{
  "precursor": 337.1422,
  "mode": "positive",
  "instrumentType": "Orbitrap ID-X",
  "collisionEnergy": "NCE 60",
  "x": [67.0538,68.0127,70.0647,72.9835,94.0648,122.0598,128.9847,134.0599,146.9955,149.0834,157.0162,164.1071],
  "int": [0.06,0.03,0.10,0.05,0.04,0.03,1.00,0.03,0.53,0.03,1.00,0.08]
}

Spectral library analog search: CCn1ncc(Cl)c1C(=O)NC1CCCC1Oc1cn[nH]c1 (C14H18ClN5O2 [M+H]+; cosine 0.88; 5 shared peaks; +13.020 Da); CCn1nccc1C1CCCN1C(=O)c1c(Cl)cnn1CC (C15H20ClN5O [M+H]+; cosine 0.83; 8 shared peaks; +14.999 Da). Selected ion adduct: [M+H]+. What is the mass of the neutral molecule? 336.1353. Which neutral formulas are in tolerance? C13H25Cl2F3N2 (+0.7 ppm), C14H17FN6O3 (+0.9 ppm), C16H21ClN4O2 (-1.1 ppm), C9H21ClN10S (-3.2 ppm); 33 CHNOPSFCl formulas within 5 ppm. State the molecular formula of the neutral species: C16H21ClN4O2. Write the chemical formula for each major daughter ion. 164.1071 C10H14NO+; 157.0162 C6H6ClN2O+; 134.0599 C8H8NO+; 128.9847 C4H2ClN2O+; 122.0598 C7H8NO+; 94.0648 C6H8N+; 70.0647 C4H8N+. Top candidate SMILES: CCn1ncc(Cl)c1C(=O)N1CCCC1c1cc(C(C)C)no1. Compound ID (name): 5-[1-(4-CHLORO-1-ETHYL-1H-PYRAZOLE-5-CARBONYL)PYRROLIDIN-2-YL]-3-(PROPAN-2-YL)-1,2-OXAZOLE.
